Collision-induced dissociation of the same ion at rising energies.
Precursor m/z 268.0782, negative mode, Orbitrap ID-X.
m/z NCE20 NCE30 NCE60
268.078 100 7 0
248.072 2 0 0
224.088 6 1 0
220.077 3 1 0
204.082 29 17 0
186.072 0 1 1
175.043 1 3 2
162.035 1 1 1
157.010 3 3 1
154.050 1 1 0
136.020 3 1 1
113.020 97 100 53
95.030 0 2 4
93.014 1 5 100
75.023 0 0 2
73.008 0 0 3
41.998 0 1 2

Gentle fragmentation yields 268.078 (C13H12F2NO3-) as the main ion, while stronger fragmentation makes 93.014 (C6H2F-) the main ion.
Q: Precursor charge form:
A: [M-H]-
Q: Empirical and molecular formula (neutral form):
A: C13H13F2NO3
Q: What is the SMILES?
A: O=C(NC1(C(=O)O)CCCC1)c1cc(F)ccc1F
